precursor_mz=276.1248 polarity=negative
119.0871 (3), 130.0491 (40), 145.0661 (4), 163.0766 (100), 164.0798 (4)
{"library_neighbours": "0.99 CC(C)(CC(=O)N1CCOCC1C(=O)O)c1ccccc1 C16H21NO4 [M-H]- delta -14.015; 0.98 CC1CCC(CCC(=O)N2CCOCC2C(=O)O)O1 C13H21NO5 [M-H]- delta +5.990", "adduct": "[M-H]-", "candidate_formulas": "C15H19NO4 (+2.4 ppm), C13H21F2NOS (+3.2 ppm), C13H24FNS2 (-4.8 ppm), C10H19F4NO3 (+7.1 ppm), C16H20FNS (+7.3 ppm); 16 CHNOPSFCl formulas within 10 ppm", "formula": "C15H19NO4", "fragments": "145.0661 C10H9O-", "smiles": "c1(C(C)CC(=O)N2CCOCC2C(=O)O)ccccc1", "name": "4-(3-phenylbutanoyl)morpholine-3-carboxylic acid", "instrument": "Bruker timsTOF Pro 2", "collision_energy": "40 eV"}
